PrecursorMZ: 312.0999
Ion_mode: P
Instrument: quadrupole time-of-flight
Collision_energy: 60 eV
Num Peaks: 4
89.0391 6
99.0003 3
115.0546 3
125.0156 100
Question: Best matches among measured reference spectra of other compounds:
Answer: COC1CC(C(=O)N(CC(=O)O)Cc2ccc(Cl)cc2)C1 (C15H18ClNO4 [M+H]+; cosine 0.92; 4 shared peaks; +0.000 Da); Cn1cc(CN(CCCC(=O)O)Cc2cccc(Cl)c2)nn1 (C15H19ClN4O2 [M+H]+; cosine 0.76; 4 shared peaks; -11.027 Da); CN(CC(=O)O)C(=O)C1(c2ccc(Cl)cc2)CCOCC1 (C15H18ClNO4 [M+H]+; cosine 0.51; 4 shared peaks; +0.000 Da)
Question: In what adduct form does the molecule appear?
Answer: [M+H]+
Question: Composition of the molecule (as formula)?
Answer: C15H18ClNO4
Question: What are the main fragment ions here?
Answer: 125.0156 C7H6Cl+
Question: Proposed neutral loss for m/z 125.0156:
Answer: C8H13NO4
Question: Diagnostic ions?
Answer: 125.0156 = chlorobenzyl
Question: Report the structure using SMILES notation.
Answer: CC(C)(C(=O)N1CCOC(C(=O)O)C1)c1ccccc1Cl
